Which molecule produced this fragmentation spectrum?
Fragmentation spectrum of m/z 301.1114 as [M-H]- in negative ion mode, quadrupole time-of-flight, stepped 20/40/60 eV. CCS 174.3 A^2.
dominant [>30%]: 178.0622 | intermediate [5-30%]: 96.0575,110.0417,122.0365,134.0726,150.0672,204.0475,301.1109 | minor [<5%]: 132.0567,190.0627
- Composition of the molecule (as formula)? C15H15FN4O2
- Predicted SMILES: Cc1cc(NC(=O)C2CC(=O)N(c3ccc(F)cc3)C2)[nH]n1
